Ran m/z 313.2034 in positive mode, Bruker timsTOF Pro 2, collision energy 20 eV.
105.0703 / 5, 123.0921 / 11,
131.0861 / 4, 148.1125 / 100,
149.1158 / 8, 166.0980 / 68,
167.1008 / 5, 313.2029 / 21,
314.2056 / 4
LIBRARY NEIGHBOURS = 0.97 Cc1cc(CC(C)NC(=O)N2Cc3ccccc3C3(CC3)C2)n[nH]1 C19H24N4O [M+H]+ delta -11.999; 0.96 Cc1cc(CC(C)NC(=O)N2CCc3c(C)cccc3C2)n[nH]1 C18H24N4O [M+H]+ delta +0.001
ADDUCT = [M+H]+
FORMULA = C18H24N4O
FRAGMENTS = 166.0980 C8H12N3O+, 148.1125 C10H14N+, 123.0921 C7H11N2+
SMILES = Cc1cc(CC(C)NC(=O)N2CCCc3ccccc3C2)n[nH]1
